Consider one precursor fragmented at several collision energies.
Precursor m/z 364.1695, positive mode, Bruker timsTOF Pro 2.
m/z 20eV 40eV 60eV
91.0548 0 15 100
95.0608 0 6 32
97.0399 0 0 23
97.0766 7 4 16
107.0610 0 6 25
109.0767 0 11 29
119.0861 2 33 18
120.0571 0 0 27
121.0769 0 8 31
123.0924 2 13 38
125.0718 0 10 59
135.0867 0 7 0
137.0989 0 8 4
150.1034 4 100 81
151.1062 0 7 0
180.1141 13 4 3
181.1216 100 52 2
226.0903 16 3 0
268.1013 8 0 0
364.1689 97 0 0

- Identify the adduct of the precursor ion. [M+H]+
- Major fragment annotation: 226.0903 C11H16NO2S+, 180.1141 C9H14N3O+, 150.1034 C8H12N3+, 125.0718 C6H9N2O+, 123.0924 C7H11N2+, 121.0769 C7H9N2+, 120.0571 C6H6N3+, 119.0861 C9H11+
- Best-fit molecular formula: C18H25N3O3S
- Enter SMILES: CCn1cc(C2CN(S(=O)(=O)c3cccc(C(C)C)c3)CCO2)cn1
